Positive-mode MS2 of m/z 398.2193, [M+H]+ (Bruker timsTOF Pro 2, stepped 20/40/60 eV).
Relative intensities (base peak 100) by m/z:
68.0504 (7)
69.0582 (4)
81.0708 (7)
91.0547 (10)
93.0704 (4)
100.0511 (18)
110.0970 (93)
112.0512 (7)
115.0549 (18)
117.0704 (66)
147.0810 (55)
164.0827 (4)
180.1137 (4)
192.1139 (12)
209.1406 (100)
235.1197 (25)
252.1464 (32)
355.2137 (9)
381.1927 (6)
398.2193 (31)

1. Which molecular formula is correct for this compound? C21H27N5O3
2. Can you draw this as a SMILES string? C1(c2n[nH]c(=O)n2C)C(C2CC2)CCN1C(=O)NCc1ccc2c(c1)COCC2
